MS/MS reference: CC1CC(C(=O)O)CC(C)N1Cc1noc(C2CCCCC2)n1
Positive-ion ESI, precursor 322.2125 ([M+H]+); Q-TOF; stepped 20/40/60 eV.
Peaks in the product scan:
Tall [>30%]: 170.118 [C9H16NO2+]
Medium [5-30%]: 322.213 [C17H28N3O3+] / 124.112 [C8H14N+] / 95.086 [C7H11+] / 195.113 / 142.087 [C7H12NO2+]
Ion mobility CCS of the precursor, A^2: 182.3
